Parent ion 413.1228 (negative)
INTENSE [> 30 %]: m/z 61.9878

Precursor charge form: [M+Cl]-. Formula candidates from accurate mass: C19H27N2O2PS (+0.8 ppm), C15H24F2N4O3S (-0.8 ppm), C15H30ClF2O4P (-1.1 ppm), C13H18F4N8O (-1.5 ppm), C9H25F2N8O2PS (+1.9 ppm); 52 CHNOPSFCl formulas within 5 ppm. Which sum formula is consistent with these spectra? C15H24F2N4O3S. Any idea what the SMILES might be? CS(=O)(=O)N(CCC1CCCC1(F)F)Cc1nnc2n1CCOCC2. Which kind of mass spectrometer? Orbitrap ID-X. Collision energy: 20% (normalized).
